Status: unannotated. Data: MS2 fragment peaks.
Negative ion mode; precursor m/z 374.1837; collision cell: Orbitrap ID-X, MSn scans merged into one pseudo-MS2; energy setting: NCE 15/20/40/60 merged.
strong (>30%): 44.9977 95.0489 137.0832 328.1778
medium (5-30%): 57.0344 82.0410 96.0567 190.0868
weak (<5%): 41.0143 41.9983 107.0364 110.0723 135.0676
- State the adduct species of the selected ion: [M+HCOO]-
- State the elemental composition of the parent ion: C18H24N5O4-
- Formula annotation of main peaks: 328.1778 C17H22N5O2-; 137.0832 C6H9N4-; 95.0489 C4H5N3-
- What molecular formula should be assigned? C17H23N5O2
- What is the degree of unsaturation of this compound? 9
- Does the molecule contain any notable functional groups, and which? alcohol, urea, benzene ring
- Give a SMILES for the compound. Cc1nc2n(n1)CCN(C(=O)NCc1ccc(C(C)(C)O)cc1)C2
